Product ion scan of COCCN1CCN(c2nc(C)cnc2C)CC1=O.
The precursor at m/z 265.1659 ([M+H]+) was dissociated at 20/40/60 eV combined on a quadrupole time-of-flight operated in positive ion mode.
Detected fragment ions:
102.092 30
109.076 40
136.087 26
150.103 83
164.119 60
233.141 61
237.172 45
265.166 100
